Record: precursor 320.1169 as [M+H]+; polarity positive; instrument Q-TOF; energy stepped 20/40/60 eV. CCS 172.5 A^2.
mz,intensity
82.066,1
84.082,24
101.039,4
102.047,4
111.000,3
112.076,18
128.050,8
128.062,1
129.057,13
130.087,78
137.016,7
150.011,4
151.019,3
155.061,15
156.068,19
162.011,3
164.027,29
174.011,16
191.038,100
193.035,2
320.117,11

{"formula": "C16H18ClN3O2", "smiles": "CC1(C(=O)O)CCN(Cc2c[nH]nc2-c2cccc(Cl)c2)C1"}
